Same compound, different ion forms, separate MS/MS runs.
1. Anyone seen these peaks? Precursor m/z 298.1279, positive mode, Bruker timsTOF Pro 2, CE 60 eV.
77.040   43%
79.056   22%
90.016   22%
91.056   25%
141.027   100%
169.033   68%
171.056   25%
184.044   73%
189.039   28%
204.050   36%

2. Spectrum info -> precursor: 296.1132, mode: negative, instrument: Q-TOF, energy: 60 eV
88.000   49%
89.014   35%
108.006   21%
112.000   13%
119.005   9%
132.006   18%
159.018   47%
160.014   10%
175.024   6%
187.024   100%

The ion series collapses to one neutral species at 297.1206 from 298.1279 as [M+H]+, 297.1205 from 296.1132 as [M-H]-.
formula: C13H14F3N5
fragments: from the [M+H]+ precursor, 204.050 C6H5F3N5+, 189.039 C6H4F3N4+, 184.044 C6H4F2N5+, 169.033 C6H3F2N4+, 77.040 C6H5+
smiles: FC(F)(F)c1nnc2ccc(NCC3CC=CCC3)nn12
